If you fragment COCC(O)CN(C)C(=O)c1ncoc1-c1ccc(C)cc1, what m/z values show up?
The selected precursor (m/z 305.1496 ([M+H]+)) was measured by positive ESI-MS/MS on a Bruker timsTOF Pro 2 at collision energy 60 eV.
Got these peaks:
65.039 (2), 77.039 (18), 91.054 (73), 103.055 (100), 104.050 (5), 119.050 (94), 130.066 (64), 158.061 (6)
Ion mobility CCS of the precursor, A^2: 169.4
